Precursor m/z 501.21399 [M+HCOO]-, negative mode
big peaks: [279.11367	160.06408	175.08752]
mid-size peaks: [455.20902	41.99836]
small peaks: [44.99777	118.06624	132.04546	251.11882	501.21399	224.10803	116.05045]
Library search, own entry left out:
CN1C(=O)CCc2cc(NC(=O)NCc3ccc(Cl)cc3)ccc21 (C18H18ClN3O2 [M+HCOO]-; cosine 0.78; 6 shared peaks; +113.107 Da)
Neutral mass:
456.2161
Elemental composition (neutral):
C27H28N4O3
Anything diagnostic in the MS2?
41.99836 = cyanate
Annotated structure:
Cc1ccc(CNC(=O)c2cccc(CNC(=O)Nc3ccc4c(c3)CCC(=O)N4C)c2)cc1
Instrument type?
Orbitrap ID-X, MSn scans merged into one pseudo-MS2
Collision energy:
NCE 15/20/40/60 merged
